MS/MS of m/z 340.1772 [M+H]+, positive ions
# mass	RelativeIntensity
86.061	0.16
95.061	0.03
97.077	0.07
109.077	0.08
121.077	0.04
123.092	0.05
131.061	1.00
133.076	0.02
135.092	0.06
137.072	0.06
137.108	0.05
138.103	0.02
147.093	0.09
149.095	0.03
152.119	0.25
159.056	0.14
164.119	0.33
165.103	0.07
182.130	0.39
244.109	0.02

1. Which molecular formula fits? C18H21N5O2
2. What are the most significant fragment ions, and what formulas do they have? 182.130 C9H16N3O+; 164.119 C9H14N3+; 131.061 C8H7N2+
3. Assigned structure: Cc1c(C2OCCC2NC(=O)Cc2ccc3[nH]ncc3c2)cnn1C
4. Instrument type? Bruker timsTOF Pro 2
5. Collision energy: 40 eV
6. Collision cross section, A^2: 179.9
